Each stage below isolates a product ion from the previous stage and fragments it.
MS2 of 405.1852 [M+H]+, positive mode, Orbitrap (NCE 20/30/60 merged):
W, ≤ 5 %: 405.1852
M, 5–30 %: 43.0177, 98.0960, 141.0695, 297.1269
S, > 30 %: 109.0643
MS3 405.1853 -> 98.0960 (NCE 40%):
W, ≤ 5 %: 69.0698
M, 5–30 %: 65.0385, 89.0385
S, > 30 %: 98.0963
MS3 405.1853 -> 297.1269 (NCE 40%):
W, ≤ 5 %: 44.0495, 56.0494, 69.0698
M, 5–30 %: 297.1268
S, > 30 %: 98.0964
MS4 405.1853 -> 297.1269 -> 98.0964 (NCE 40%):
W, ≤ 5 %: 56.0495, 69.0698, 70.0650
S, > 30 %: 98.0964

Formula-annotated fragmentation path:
C21H29N2O4S+ -(C15H17NO4S)-> C6H12N+
C21H29N2O4S+ -(C7H8O)-> C14H21N2O3S+ -(C8H9NO3S)-> C6H12N+
FORMULA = C21H28N2O4S
SMILES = CC(=O)c1cccc(S(=O)(=O)NCC2CCN(Cc3cc(C)oc3C)CC2)c1
